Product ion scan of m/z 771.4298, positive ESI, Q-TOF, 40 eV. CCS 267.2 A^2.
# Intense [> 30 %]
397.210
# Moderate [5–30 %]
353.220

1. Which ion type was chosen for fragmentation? [2M+Na]+
2. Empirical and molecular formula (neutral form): C21H30N2O4
3. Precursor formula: C42H60N4NaO8+
4. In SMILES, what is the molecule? N1(C(=O)C23CC4CC(CC(C4)C2)C3)CCN(C(=O)C2(C(=O)O)CCC2)CC1
